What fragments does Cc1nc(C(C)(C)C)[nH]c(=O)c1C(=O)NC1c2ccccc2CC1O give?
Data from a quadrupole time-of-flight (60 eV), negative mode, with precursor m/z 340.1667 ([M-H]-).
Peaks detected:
79.031 4
109.041 6
119.051 2
122.049 11
123.057 14
136.100 16
140.051 18
149.072 11
164.096 6
165.103 100
174.066 4
175.074 5
190.099 53
191.083 6
208.110 10
288.116 22
304.146 8
CCS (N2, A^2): 190.3
